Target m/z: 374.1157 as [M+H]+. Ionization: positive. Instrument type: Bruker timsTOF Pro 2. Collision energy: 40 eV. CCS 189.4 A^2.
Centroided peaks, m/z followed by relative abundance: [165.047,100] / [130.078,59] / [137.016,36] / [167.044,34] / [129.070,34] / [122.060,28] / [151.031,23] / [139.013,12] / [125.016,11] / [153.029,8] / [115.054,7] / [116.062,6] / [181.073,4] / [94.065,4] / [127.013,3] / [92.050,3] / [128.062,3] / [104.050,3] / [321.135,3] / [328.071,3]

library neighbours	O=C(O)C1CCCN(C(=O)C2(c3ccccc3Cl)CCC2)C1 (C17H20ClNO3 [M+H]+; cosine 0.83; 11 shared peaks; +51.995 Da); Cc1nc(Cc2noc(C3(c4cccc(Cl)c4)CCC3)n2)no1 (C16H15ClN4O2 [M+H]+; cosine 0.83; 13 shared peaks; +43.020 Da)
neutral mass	373.1081
formula	C20H20ClNO4
smiles	COC(=O)COc1cccc(NC(=O)C2(c3cccc(Cl)c3)CCC2)c1
